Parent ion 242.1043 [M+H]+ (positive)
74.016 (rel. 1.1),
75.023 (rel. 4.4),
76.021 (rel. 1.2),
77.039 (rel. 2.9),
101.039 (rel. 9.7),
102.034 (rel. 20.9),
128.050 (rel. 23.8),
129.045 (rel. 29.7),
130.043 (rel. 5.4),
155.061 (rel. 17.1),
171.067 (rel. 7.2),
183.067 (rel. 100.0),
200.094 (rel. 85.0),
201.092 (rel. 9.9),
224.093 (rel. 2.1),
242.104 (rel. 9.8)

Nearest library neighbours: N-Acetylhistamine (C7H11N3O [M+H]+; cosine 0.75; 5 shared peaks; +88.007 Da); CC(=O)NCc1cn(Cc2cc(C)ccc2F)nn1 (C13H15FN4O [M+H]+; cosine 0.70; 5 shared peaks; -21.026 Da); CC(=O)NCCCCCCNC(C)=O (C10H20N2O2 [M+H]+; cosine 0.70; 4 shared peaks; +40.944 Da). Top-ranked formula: C12H11N5O. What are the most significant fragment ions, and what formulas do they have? 200.094 C10H10N5+, 183.067 C10H7N4+, 171.067 C9H7N4+. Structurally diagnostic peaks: 77.039 = phenyl. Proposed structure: CC(=O)NCc1nc2c3ccccc3ncn2n1. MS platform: Bruker timsTOF Pro 2. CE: stepped 20/40/60 eV. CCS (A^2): 149.9.
